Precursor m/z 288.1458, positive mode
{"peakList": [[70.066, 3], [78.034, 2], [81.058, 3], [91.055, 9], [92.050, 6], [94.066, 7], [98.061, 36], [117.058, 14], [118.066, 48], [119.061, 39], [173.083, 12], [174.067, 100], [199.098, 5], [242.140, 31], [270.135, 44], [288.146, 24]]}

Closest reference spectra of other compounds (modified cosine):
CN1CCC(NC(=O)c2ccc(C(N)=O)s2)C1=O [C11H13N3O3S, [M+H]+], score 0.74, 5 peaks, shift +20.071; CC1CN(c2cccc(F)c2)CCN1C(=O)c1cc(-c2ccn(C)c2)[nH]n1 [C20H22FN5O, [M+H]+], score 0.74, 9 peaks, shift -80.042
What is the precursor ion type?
[M+H]+
Chemical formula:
C14H17N5O2
Molecular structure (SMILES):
CN1CCC(NC(=O)c2cc(-c3ccn(C)c3)[nH]n2)C1=O
Which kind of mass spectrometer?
Bruker timsTOF Pro 2
CE:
20/40/60 eV combined
Collision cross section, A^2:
169.4
